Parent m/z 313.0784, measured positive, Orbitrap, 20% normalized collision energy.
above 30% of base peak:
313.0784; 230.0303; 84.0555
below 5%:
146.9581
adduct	[M+H]+
formula	C12H16N4O2S2
fragments	230.0303 C9H12NO2S2+, 84.0555 C3H6N3+
smiles	Cn1cnnc1C1CCCCN1S(=O)(=O)c1cccs1
name	2-(4-METHYL-4H-1,2,4-TRIAZOL-3-YL)-1-(THIOPHENE-2-SULFONYL)PIPERIDINE
